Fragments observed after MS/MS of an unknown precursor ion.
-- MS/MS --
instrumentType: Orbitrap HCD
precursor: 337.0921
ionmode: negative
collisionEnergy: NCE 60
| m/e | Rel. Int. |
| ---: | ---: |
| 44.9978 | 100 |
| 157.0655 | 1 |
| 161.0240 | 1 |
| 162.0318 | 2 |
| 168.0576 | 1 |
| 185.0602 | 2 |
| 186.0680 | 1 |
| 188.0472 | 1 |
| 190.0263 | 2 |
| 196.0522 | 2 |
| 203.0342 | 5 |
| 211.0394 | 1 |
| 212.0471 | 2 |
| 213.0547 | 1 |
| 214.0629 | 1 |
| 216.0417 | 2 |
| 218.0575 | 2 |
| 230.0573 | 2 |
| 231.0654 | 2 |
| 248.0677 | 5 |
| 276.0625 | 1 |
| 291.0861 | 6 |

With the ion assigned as [M+HCOO]-, the free molecule has mass 337.0921 - 44.9982 = 292.0939.
Neutral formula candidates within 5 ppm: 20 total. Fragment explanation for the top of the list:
C9H17N4O5P +0.8 ppm, 95%
C8H13FN6O5 +2.6 ppm, 94%
C15H16O6 -2.7 ppm, 99%
Record: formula C15H16O6; mass accuracy -2.7 ppm; RDBE 8; chosen by fragment support.
Fragment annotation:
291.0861 C15H15O6-, loss of formic acid from the adduct (CH2O2)
248.0677 C13H12O5-, loss of C3H5O3
203.0342 C11H7O4-, loss of C5H10O4
44.9978 CHO2-, loss of C15H16O6
Each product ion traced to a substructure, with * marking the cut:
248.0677 *C(O)C=C1c2cc(OC)cc(O)c2C(=O)OC1(*)C
Answer: Altenuene; C15H16O6; COc1cc(O)c2c(c1)C1=CC(O)C(O)CC1(C)OC2=O
What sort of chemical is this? Organoheterocyclic compounds > Benzopyrans > 2-benzopyrans
